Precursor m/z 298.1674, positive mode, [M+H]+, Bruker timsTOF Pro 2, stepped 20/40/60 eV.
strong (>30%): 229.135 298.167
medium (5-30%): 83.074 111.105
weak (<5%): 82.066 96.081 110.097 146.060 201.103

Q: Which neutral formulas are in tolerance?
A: C12H27NO5S (-2.9 ppm), C16H19N5O (+3.9 ppm), C12H25ClFN3O2 (-6.1 ppm), C14H29Cl2NO (-8.4 ppm), C13H25F2NO2S (+9.1 ppm); 19 CHNOPSFCl formulas within 10 ppm
Q: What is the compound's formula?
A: C16H19N5O
Q: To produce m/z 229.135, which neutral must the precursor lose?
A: C2H3N3
Q: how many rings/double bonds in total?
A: 10
Q: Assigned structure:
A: N#Cc1ccccc1OCCN1CCCCC1c1nc[nH]n1
